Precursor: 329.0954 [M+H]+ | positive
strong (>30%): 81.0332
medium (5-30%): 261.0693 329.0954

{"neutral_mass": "328.0882", "formula": "C17H16N2O3S", "fragments": "261.0693 C13H13N2O2S+, 81.0332 C5H5O+", "smiles": "o1cccc1CN(C(=O)C1CC1)c1nc2c(OC)cccc2s1", "instrument": "Orbitrap ID-X", "collision_energy": "NCE 20"}
